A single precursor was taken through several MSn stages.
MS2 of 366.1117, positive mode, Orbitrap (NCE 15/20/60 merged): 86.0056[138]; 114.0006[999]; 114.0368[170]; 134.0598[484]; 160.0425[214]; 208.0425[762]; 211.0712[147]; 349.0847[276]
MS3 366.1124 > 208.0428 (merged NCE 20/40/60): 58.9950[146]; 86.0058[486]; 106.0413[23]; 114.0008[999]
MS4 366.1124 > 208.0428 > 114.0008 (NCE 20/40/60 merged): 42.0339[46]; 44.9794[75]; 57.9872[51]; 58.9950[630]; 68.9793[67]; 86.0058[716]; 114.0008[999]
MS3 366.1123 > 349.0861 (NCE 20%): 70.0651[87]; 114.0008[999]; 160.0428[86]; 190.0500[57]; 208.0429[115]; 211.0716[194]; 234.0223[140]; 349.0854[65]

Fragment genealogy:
C16H20N3O5S+ -(C6H10N2O3)-> C10H10NO2S+ -(C6H6O)-> C4H4NOS+
C16H20N3O5S+ -(H3N)-> C16H17N2O5S+
adduct	[M+H]+
formula	C16H19N3O5S
class	Organoheterocyclic compounds > Lactams > Beta lactams
np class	Amino acids and Peptides / β-lactams / Penicillins
smiles	CC1(C)SC2C(NC(=O)C(N)c3ccc(O)cc3)C(=O)N2C1C(=O)O
name	amoxicillin
reported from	Podophyllum peltatum, Arundo donax
